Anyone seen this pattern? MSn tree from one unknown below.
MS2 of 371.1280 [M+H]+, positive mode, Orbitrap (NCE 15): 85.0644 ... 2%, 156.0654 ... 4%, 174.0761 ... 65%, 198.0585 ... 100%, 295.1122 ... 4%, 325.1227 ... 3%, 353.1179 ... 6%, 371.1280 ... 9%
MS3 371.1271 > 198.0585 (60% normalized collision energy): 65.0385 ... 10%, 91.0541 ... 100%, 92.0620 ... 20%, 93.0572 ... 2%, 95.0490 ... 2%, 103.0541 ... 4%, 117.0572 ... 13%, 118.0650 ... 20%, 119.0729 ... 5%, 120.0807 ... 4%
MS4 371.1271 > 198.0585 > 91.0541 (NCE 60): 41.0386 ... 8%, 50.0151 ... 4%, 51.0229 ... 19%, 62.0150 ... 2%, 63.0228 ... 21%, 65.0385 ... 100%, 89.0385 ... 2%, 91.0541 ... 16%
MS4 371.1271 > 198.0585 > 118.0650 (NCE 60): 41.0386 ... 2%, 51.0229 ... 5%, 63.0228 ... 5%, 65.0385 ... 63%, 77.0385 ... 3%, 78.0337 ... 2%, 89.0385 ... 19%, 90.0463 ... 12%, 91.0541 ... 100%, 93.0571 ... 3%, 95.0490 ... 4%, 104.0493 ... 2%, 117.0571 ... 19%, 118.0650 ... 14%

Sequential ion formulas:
C16H23N2O6S+ -(C7H11NO4)-> C9H12NO2S+ -(CH4O2S)-> C8H8N+
Formula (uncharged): C16H22N2O6S. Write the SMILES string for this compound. CC(NC(=O)C1(C(=O)O)CCOCC1)c1cccc(NS(C)(=O)=O)c1. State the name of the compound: 4-{[1-(3-methanesulfonamidophenyl)ethyl]carbamoyl}oxane-4-carboxylic acid.
